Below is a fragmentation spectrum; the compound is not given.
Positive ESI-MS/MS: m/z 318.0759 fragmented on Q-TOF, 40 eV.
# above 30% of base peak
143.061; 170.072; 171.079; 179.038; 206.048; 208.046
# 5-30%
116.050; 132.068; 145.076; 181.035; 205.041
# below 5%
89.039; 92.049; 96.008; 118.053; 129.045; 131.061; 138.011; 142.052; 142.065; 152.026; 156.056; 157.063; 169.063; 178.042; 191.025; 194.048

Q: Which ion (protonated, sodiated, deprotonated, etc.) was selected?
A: [M+H]+
Q: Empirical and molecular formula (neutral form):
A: C14H12ClN5O2
Q: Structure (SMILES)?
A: Cc1ccc(CNC(=O)c2ccon2)c(-n2cc(Cl)cn2)n1
